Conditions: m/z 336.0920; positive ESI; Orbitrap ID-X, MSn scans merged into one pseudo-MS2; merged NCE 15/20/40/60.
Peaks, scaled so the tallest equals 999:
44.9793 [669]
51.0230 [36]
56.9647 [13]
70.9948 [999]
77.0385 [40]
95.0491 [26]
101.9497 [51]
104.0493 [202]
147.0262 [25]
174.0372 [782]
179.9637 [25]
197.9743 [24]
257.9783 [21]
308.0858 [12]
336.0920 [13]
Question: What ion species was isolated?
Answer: [M+H]+
Question: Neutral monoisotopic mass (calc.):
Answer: 335.0841
Question: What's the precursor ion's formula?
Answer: C17H14N5OS+
Question: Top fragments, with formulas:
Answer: 174.0372 C10H8NS+, 77.0385 C6H5+
Question: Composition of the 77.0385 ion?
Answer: C6H5+
Question: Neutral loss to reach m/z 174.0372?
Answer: C7H6N4O
Question: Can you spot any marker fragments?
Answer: 77.0385 = phenyl
Question: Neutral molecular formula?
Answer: C17H13N5OS
Question: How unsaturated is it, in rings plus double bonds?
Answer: 14
Question: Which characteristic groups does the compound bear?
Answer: benzene ring, thiazole
Question: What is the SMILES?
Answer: c1ccc(-c2nc(COc3cccc(-n4cnnn4)c3)cs2)cc1
